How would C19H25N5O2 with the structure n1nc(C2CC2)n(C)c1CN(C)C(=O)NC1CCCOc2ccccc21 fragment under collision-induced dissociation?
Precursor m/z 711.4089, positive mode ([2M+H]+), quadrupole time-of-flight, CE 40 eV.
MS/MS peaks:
167.1274/100 <C8H15N4+>
169.1337/9
210.1261/4
210.1361/6 <C9H16N5O+>
211.1436/10
